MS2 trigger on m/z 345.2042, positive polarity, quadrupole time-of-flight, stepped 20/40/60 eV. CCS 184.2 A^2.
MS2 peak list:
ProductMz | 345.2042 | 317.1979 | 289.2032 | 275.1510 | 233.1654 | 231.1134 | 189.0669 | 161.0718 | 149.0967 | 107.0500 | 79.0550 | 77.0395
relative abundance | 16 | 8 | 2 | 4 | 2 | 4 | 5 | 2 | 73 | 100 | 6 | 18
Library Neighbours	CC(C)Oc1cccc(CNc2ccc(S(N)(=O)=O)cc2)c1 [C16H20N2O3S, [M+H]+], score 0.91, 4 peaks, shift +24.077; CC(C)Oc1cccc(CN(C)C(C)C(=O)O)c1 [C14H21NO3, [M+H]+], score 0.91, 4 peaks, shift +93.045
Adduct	[M+H]+
Candidate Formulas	C17H24N6O2 (+2.5 ppm), C14H28ClF3N4 (+4.3 ppm), C14H30F2N2O3S (+7.0 ppm), C10H29FN8S2 (+8.3 ppm), C11H29ClN6O4 (+8.8 ppm); 38 CHNOPSFCl formulas within 10 ppm
Formula	C17H24N6O2
Fragments	149.0967 C10H13O+; 107.0500 C7H7O+; 77.0395 C6H5+
Smiles	CC(C)Oc1cccc(CN2CCN(C(=O)Cn3cnnn3)CC2)c1
